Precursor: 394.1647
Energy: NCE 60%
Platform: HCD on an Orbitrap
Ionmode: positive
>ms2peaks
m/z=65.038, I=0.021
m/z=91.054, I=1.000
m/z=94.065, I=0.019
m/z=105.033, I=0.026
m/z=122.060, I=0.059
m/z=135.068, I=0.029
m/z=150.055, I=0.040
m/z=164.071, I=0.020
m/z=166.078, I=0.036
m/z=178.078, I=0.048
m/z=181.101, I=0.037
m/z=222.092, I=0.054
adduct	[M+H]+
formula	C23H23NO5
smiles	NC(C(=O)O)C(O)c1ccc(OCc2ccccc2)c(OCc2ccccc2)c1
name	2-amino-3-[3,4-bis(phenylmethoxy)phenyl]-3-hydroxypropanoic acid
